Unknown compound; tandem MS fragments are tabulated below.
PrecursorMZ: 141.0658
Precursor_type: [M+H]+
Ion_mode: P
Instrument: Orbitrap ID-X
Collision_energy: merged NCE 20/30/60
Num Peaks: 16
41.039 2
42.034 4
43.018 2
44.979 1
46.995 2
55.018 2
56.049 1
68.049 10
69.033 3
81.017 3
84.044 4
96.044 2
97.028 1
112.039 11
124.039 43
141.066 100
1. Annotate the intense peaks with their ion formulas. 124.039 C6H6NO2+; 112.039 C5H6NO2+; 68.049 C4H6N+
2. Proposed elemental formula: C6H8N2O2
3. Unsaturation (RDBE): 4
4. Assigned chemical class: Organic nitrogen compounds > Organonitrogen compounds > Amines
5. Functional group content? secondary amine
6. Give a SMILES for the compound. O=c1[nH]oc2c1CCNC2
7. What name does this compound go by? gaboxadol
